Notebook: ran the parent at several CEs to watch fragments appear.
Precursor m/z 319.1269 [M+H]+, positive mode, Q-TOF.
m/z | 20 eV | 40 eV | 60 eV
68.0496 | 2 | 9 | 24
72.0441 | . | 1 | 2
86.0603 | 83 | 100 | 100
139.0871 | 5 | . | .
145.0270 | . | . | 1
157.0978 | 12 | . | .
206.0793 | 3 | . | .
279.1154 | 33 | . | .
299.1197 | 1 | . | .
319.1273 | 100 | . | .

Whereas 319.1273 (C14H18F3N2O3+) is the most intense fragment under gentle conditions, 86.0603 (C4H8NO+) prevails under harsh ones.
{"fragments": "279.1154 C14H16FN2O3+, 157.0978 C7H13N2O2+, 86.0603 C4H8NO+, 68.0496 C4H6N+", "formula": "C14H17F3N2O3", "smiles": "O=C(NCCOc1ccc(C(F)(F)F)cc1)C1CC(O)CN1"}
